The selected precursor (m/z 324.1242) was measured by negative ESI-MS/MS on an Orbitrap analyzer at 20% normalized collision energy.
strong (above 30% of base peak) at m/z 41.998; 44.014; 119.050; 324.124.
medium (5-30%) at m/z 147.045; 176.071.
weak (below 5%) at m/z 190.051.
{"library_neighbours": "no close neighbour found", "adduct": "[M-H]-", "candidate_formulas": "C19H19NO4 (+0.2 ppm), C11H21ClFN5O3 (-0.7 ppm), C7H19F4N7OS (+2.1 ppm), C13H25Cl2N3O2 (-2.8 ppm), C14H19F4NO3 (+4.2 ppm); 23 CHNOPSFCl formulas within 5 ppm", "formula": "C19H19NO4", "fragments": "176.071 C10H10NO2-; 147.045 C9H7O2-; 119.050 C8H7O-; 44.014 CH2NO-; 41.998 CNO-", "diagnostic_ions": "41.998 = cyanate", "smiles": "COc1cccc2cc(C(=O)NCCC(O)c3ccccc3)oc12"}
